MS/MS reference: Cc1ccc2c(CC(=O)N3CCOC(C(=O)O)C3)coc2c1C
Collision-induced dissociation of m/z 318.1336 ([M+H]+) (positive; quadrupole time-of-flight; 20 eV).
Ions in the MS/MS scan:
86.060 199 C4H8NO+
130.050 61 C5H8NO3+
132.066 883 C5H10NO3+
159.081 717 C11H11O+
187.076 26 C12H11O2+
272.128 313 C16H18NO3+
318.134 999 C17H20NO5+
Ion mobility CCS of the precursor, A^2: 174.4
